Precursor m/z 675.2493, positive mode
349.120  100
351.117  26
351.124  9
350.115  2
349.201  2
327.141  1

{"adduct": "[2M+Na]+", "neutral_mass": "326.1298", "formula": "C18H19ClN4", "instrument": "Bruker timsTOF Pro 2", "collision_energy": "20 eV", "ccs": "258.3"}
